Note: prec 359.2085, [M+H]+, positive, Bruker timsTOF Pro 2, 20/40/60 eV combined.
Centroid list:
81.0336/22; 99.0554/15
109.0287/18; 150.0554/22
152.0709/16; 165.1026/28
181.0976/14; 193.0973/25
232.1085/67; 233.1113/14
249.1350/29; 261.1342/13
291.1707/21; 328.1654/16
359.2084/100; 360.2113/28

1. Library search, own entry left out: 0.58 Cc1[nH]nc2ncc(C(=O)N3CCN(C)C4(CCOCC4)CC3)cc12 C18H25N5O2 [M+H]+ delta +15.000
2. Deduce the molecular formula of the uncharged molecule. C19H26N4O3
3. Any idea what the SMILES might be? CN1CCN(C(=O)c2ccc(Cn3cccn3)o2)CCC12CCOCC2
